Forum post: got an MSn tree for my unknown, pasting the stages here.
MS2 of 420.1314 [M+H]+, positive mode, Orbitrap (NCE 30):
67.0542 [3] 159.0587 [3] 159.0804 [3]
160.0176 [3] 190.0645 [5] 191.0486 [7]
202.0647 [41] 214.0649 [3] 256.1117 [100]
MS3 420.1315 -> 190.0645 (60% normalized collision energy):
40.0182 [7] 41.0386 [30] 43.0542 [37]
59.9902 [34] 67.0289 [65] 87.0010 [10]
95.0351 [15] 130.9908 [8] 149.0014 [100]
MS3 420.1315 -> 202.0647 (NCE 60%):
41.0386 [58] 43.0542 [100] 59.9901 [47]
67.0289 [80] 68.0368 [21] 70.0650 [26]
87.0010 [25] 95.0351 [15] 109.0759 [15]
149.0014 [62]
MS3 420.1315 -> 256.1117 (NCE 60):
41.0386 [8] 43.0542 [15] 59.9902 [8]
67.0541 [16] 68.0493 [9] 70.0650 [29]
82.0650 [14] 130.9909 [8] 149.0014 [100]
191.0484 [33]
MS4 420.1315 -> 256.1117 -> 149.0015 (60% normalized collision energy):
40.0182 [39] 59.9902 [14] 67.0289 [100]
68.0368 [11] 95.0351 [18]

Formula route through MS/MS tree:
C16H21F3N5O3S+ -(C10H9F3N2O)-> C6H12N3O2S+
C16H21F3N5O3S+ -(C9H9F3N2O)-> C7H12N3O2S+
C16H21F3N5O3S+ -(C5H3F3N2O)-> C11H18N3O2S+
MolecularFormula: C16H20F3N5O3S
Canonical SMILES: CC(C)n1cnc(S(=O)(=O)N2CCC(Oc3nccc(C(F)(F)F)n3)CC2)c1
